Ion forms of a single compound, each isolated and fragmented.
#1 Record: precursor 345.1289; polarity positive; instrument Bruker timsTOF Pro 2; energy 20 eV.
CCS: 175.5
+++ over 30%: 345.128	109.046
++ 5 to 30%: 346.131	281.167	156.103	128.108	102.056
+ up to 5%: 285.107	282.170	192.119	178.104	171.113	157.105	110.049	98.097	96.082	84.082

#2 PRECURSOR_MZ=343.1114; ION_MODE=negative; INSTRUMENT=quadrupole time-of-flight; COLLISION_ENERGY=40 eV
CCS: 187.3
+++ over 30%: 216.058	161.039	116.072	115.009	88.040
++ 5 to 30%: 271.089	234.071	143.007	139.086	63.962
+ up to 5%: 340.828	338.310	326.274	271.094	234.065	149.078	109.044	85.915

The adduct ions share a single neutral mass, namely 344.1216 from 345.1289 as [M+H]+, 344.1187 from 343.1114 as [M-H]-.
formula: C15H21FN2O4S
fragments: from the [M+H]+ precursor, 156.103 C8H14NO2+; 128.108 C7H14NO+; 109.046 C7H6F+; 102.056 C4H8NO2+
smiles: COCC(=O)N1CCC(NS(=O)(=O)Cc2cccc(F)c2)CC1
